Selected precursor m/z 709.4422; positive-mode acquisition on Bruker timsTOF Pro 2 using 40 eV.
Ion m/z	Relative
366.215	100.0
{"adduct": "[2M+Na]+", "formula": "C20H29N3O2", "precursor_ion": "C40H58N6NaO4+", "fragments": "366.215 C20H29N3NaO2+"}
